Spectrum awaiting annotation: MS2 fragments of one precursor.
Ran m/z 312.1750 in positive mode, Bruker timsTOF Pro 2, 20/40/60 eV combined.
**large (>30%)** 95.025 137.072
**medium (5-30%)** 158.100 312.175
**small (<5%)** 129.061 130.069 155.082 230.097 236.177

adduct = [M+H]+
neutral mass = 311.1667
precursor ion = C15H26N3O2S+
fragments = 158.100 C8H16NS+, 137.072 C7H9N2O+, 95.025 C4H3N2O+
formula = C15H25N3O2S
rdbe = 5
groups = amide, pyrazole
smiles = CCC1(CC)CN(C(=O)c2cnn(C(C)C)c2)CCS1=O
